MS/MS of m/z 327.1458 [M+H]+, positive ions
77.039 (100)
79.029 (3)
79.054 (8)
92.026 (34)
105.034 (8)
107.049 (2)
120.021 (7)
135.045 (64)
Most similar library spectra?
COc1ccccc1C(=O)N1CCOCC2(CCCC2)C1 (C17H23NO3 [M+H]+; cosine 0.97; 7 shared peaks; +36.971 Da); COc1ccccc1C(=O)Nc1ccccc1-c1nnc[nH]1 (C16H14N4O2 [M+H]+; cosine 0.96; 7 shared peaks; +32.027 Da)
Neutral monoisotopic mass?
326.1379
Formula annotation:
C17H18N4O3
Indicative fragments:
135.045 = methylenedioxybenzyl or methoxybenzoyl; 105.034 = benzoyl; 77.039 = phenyl
rdbe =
11
Proposed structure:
COc1ccccc1C(=O)N1CCN(C(=O)c2cnccn2)CC1
Instrument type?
Bruker timsTOF Pro 2
Collision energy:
60 eV
CCS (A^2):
176.2
